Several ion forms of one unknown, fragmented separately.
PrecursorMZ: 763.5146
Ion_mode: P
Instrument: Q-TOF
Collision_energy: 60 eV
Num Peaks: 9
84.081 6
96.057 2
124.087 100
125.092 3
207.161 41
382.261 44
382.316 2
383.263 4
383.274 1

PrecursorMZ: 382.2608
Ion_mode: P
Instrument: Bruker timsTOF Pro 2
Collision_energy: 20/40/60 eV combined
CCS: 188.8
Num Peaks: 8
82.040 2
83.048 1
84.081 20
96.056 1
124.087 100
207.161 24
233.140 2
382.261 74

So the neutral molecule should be 381.2537 from 763.5146 as [2M+H]+; 381.2535 from 382.2608 as [M+H]+.
Empirical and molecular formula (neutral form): C22H31N5O
Annotated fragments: from the [2M+H]+ precursor, 382.261 C22H32N5O+; 207.161 C11H19N4+; 124.087 C6H10N3+; 84.081 C5H10N+
Write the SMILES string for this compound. Cc1ccc(CCNC(=O)N2CCCCC2c2nnc3n2CCCC3)c(C)c1
Known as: N-[2-(2,4-dimethylphenyl)ethyl]-2-{5H,6H,7H,8H-[1,2,4]triazolo[4,3-a]pyridin-3-yl}piperidine-1-carboxamide
